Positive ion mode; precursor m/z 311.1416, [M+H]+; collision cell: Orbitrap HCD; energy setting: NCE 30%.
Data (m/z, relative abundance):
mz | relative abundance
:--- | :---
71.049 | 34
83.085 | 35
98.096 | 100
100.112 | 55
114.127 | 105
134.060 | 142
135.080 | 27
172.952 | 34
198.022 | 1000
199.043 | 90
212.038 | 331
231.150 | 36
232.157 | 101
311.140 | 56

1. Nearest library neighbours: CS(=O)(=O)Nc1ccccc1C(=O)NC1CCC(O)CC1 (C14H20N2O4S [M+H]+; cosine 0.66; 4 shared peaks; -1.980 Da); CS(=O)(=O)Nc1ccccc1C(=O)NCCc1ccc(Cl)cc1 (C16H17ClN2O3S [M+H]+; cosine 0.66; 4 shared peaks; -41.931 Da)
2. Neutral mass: 310.1351
3. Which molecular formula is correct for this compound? C15H22N2O3S
4. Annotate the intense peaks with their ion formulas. 212.038 C9H10NO3S+, 198.022 C8H8NO3S+, 114.127 C7H16N+
5. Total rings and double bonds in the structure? 6
6. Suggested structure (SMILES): CC(C(=O)N(C)C1CCCCC1)S(=O)(=O)c1ccccn1
